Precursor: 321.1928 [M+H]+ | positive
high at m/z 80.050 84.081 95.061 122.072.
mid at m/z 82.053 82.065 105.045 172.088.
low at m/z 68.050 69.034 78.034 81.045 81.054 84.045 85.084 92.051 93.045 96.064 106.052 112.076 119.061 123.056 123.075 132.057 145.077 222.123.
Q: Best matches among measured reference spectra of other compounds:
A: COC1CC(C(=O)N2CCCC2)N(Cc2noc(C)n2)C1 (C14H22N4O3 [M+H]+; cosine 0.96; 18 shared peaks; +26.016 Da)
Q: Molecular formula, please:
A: C16H24N4O3
Q: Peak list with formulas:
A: 172.088 C10H10N3+, 122.072 C6H8N3+, 105.045 C6H5N2+, 95.061 C5H7N2+, 84.081 C5H10N+, 82.065 C5H8N+, 82.053 C4H6N2+, 80.050 C5H6N+
Q: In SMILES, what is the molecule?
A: COC1CC(C(=O)N2CCCC2)N(Cc2noc(C3CC3)n2)C1
Q: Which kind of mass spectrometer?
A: Bruker timsTOF Pro 2
Q: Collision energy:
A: 60 eV
Q: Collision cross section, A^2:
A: 176.4
